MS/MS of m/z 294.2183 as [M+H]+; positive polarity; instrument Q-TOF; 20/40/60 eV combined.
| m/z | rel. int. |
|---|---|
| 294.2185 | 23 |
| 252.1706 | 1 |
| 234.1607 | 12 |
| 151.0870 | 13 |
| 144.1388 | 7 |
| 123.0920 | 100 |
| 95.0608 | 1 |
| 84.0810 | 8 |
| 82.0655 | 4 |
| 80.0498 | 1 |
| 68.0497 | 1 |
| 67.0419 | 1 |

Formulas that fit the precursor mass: C16H27N3O2 (+2.4 ppm), C9H24FN9O (+7.6 ppm), C13H31N3O2S (-9.1 ppm); 9 CHNOPSFCl formulas within 10 ppm
Formula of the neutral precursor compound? C16H27N3O2
Substructures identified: amide, piperidine, pyrazole
Connectivity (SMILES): Cc1n[nH]c(C)c1C(C)C(=O)N1CCC(OC(C)C)CC1
